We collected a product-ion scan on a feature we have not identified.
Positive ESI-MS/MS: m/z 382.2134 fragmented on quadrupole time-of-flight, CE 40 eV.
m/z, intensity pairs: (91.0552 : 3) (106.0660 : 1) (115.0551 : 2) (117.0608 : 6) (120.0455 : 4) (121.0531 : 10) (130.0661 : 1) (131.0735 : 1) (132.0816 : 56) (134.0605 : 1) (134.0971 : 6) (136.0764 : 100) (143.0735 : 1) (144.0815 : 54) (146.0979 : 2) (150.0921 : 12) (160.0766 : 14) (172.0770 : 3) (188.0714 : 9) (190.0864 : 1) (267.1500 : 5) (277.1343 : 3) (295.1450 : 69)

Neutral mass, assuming [M+H]+: 382.2134 - 1.0073 = 381.2061 Da.
The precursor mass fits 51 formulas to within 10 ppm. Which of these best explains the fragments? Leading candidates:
C15H27N9OS +0.5 ppm, 98%
C22H27N3O3 +2.3 ppm, 98%
C16H28N7O2P +5.0 ppm, 98%
C15H24FN9O2 +6.4 ppm, 98%
Coverage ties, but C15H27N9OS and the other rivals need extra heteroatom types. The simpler C22H27N3O3 is right (+2.3 ppm; RDBE 11).
The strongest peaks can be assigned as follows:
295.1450 C18H19N2O2+, loss of morpholine (C4H9NO)
188.0714 C11H10NO2+, loss of C11H18N2O
160.0766 C10H10NO+, loss of C12H18N2O2
150.0921 C9H12NO+, loss of C13H16N2O2
144.0815 C10H10N+, loss of C12H18N2O3
136.0764 C8H10NO+, loss of C14H18N2O2
134.0971 C9H12N+, loss of C13H16N2O3
132.0816 C9H10N+, loss of C13H18N2O3
121.0531 C7H7NO+, loss of C15H21N2O2
Our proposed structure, c1cccc(CN2CCOCC2)c1NC1CCN(c2ccccc2OC)C1=O, matches the formula C22H27N3O3.
